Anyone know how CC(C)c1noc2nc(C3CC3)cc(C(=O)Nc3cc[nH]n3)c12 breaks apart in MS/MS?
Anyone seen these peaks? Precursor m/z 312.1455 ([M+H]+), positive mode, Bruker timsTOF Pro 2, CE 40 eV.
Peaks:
S [>30%]: [89.0392; 104.0501; 116.0500; 131.0610 [C8H7N2+]; 132.0447; 159.0559 [C9H7N2O+]; 187.0510 [C10H7N2O2+]]
M [5-30%]: [77.0391; 119.0363; 141.0453 [C9H5N2+]; 157.0400 [C9H5N2O+]; 204.0775 [C10H10N3O2+]]
W [<5%]: [90.0342; 130.0294; 144.0326; 161.0711 [C9H9N2O+]]
Ion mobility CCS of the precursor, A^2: 172.7
